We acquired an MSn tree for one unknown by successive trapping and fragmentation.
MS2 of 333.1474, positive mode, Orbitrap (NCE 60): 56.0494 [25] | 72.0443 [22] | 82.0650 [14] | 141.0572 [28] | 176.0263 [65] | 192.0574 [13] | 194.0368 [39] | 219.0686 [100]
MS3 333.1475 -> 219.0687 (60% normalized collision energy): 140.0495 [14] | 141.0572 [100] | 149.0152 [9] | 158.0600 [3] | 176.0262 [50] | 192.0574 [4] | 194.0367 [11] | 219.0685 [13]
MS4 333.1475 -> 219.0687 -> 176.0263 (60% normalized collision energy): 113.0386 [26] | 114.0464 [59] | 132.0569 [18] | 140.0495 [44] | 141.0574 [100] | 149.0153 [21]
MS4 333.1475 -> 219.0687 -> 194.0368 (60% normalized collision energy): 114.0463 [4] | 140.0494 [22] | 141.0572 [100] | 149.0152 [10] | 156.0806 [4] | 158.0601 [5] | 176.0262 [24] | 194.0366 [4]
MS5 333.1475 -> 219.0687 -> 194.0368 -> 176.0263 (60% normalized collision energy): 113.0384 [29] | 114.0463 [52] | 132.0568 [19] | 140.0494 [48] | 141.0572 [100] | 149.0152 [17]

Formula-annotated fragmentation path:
C17H22ClN4O+ -(C5H10N2O)-> C12H12ClN2+ -(C2H5N)-> C10H7ClN+
Name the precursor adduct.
[M+H]+
What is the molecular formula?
C17H21ClN4O
Identify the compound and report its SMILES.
CNC(=O)CN1CCN(c2ccc3ccc(Cl)c(C)c3n2)CC1
